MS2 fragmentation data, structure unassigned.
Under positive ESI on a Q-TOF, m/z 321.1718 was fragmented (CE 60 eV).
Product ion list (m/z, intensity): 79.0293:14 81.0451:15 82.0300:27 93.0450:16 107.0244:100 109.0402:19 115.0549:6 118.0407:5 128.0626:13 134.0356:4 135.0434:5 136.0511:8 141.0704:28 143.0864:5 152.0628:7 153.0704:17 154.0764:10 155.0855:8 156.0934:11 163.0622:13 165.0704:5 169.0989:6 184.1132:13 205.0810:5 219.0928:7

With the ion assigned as [M+H]+, the free molecule has mass 321.1718 - 1.0073 = 320.1645.
30 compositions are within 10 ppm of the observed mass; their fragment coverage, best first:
C19H20N4O +2.5 ppm, 94%
C16H21FN4O2 -1.0 ppm, 93%
C16H24N4OS -8.0 ppm, 92%
In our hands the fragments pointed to C19H20N4O: +2.5 ppm, RDBE 12.
Interpreting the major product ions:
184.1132 C13H14N+, loss of C6H7N3O
163.0622 C7H7N4O+, loss of C12H14
153.0704 C12H9+, loss of C7H12N4O
141.0704 C11H9+, loss of C8H12N4O
128.0626 C10H8+, loss of C9H13N4O
Identified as 4-(3,5-dimethylphenyl)-1-{3-methyl-[1,2]oxazolo[5,4-d]pyrimidin-4-yl}-1,2,3,6-tetrahydropyridine (C19H20N4O); SMILES: Cc1cc(C)cc(C2=CCN(c3ncnc4onc(C)c34)CC2)c1
